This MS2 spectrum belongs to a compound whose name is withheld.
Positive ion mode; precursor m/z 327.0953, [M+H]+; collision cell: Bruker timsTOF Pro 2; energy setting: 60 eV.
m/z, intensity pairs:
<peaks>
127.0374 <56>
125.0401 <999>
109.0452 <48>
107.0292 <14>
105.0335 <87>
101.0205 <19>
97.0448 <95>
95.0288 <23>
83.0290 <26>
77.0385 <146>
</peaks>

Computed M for [M+H]+: 327.0953 - 1.0073 = 326.0880
A 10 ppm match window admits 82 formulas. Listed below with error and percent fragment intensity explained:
C15H13F3N2O3 +0.6 ppm, 100%
C16H17F2O3P -1.0 ppm, 100%
C11H12F2N8S +2.0 ppm, 100%
C10H11FN8O4 -2.2 ppm, 100%
Explained-intensity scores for C15H13F3N2O3 and C16H17F2O3P are indistinguishable; the molecular formula is C15H13F3N2O3 (+0.6 ppm, RDBE 9).
Peak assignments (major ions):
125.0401 C7H6FO+, loss of C8H8F2N2O2
109.0452 C7H6F+, loss of C8H8F2N2O3; fluorobenzyl
105.0335 C7H5O+, loss of C8H9F3N2O2
97.0448 C6H6F+, loss of C9H8F2N2O3
77.0385 C6H5+, loss of C9H9F3N2O3; phenyl
These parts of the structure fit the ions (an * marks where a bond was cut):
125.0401 *Cc1cccc(F)c1O*
109.0452 *Cc1cccc(F)c1*
97.0448 *c1cccc(F)c1*
So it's O=c1c2c(ncn1Cc1cccc(F)c1OC(F)F)CCOC2, which fits C15H13F3N2O3.
